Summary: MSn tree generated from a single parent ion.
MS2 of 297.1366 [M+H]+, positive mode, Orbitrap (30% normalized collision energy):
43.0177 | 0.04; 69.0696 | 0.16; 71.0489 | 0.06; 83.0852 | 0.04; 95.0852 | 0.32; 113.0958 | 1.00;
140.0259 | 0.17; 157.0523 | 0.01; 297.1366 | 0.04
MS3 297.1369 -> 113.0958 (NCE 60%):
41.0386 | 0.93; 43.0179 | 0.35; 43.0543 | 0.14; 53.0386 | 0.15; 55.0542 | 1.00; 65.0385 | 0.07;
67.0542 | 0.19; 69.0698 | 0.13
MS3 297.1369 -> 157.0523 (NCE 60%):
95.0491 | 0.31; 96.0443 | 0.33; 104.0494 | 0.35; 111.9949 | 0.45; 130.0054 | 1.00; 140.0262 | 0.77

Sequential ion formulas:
C15H22ClN2O2+ -(C8H9ClN2O)-> C7H13O+
C15H22ClN2O2+ -(C8H12O2)-> C7H10ClN2+
FORMULA	C15H21ClN2O2
SMILES	CCC1(C(=O)NC(C)c2ccc(Cl)cn2)CCOCC1
